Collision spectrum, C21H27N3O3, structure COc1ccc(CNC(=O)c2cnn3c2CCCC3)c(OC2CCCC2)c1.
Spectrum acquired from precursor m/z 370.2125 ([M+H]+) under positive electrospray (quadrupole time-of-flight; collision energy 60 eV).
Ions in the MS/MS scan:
strong (>30%): 137.0609 149.0720
medium (5-30%): 77.0391 79.0551 94.0423 107.0501 109.0655
weak (<5%): 121.0406
Collision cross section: 195.8
